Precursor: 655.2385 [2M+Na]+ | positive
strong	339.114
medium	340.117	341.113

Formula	C17H20N2O2S
Instrument	Bruker timsTOF Pro 2
Collision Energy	stepped 20/40/60 eV
Ccs	246.4
